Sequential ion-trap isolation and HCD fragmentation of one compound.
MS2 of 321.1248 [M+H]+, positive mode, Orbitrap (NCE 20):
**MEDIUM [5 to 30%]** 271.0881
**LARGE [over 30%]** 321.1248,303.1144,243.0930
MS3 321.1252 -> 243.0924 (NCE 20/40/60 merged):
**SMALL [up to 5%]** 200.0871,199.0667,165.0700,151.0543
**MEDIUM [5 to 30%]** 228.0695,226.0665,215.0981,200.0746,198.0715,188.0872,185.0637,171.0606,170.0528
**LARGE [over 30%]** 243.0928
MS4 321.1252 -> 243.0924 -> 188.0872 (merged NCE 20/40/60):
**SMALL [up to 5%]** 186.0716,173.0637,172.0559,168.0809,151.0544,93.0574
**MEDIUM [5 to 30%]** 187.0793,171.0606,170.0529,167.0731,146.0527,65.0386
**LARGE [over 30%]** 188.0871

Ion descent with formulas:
C16H18FN2O4+ -(C2H6O3)-> C14H12FN2O+ -(C2HNO)-> C12H11FN+
1. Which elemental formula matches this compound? C16H17FN2O4
2. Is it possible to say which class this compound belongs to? Benzene and substituted derivatives / Halobenzenes
3. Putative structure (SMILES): C(=O)(OC)C1C(c2cccc(F)c2)c2c([nH][nH]c2=O)CC1(C)O
